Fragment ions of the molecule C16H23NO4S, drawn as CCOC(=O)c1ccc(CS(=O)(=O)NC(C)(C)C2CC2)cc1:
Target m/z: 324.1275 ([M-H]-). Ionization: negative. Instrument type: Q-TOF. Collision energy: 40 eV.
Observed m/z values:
63.9624 (3, O2S-), 82.0661 (27, C5H8N-), 90.0470 (3, C7H6-), 120.0124 (6, C3H6NO2S-), 134.0374 (44, C8H6O2-), 146.0280 (100, C5H8NO2S-), 161.0514 (15, C6H11NO2S-), 163.0766 (23, C10H11O2-)
Collision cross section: 181.9
